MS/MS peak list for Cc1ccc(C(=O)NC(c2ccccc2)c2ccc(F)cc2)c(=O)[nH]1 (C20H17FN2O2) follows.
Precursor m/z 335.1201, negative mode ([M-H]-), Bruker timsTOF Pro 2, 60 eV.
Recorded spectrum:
5 to 30%: 66.0343 [C4H4N-] 90.0338 [C6H4N-] 95.0296 [C6H4F-] 100.0183 [C7H2N-] 102.0346 [C7H4N-] 107.0376 [C6H5NO-] 120.0257 [C7H3FN-]
over 30%: 108.0449 [C6H6NO-]
CCS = 185.8
